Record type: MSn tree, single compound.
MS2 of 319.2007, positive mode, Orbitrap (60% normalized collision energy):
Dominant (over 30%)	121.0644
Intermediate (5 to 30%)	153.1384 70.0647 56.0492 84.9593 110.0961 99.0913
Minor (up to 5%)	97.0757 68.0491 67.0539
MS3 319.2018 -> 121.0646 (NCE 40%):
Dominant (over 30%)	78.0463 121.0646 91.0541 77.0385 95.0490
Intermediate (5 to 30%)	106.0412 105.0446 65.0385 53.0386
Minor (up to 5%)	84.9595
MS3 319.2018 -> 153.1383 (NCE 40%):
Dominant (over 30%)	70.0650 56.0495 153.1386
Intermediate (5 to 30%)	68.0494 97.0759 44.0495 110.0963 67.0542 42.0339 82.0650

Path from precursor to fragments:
C18H27N2O3+ -(C10H18N2O2)-> C8H9O+
C18H27N2O3+ -(C9H10O3)-> C9H17N2+
adduct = [M+H]+
formula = C18H26N2O3
smiles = C(O)(CN1CCN(C(=O)Cc2ccc(OC)cc2)CC1)C1CC1
